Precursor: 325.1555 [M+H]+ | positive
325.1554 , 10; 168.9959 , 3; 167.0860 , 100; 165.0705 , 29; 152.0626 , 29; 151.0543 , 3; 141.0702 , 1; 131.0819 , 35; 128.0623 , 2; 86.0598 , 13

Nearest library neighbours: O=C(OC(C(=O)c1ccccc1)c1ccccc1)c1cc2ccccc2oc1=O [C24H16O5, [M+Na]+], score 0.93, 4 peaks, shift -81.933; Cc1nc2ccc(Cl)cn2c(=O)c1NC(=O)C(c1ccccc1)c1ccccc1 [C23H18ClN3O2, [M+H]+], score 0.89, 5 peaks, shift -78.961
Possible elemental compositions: C14H23F3N2OS (-0.3 ppm), C16H21FN2O4 (-1.0 ppm), C10H22FN6O3P (+2.2 ppm), C17H25O4P (-2.5 ppm), C19H20N2O3 (+2.6 ppm); 43 CHNOPSFCl formulas within 10 ppm
What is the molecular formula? C19H20N2O3
Assign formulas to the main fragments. 167.0860 C13H11+; 165.0705 C13H9+; 131.0819 C5H11N2O2+; 86.0598 C4H8NO+
Structure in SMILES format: NC(=O)C1CN(C(=O)C(c2ccccc2)c2ccccc2)CCO1
MS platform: Bruker timsTOF Pro 2
Which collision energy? 20/40/60 eV combined
Collision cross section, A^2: 173.2
